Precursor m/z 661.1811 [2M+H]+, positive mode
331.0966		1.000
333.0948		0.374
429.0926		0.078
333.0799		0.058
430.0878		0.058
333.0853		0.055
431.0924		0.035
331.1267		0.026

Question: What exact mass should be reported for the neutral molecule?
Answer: 330.0884
Question: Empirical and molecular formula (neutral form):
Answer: C16H15ClN4O2
Question: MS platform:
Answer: Bruker timsTOF Pro 2
Question: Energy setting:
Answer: 20 eV
